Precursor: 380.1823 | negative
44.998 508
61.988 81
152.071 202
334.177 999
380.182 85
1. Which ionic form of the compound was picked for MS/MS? [M+HCOO]-
2. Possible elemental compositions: C17H25N3O4 (-1.2 ppm), C10H22FN9O3 (+3.4 ppm), C17H28ClF2NO (+4.0 ppm); 14 CHNOPSFCl formulas within 5 ppm
3. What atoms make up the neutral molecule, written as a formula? C17H25N3O4
4. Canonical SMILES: C1C(NC(=O)Nc2cc(OC)cc(OC)c2)CN1C1CCOCC1
5. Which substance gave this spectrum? 1-(3,5-Dimethoxyphenyl)-3-[1-(oxan-4-yl)azetidin-3-yl]urea
6. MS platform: Orbitrap ID-X
7. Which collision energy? NCE 15
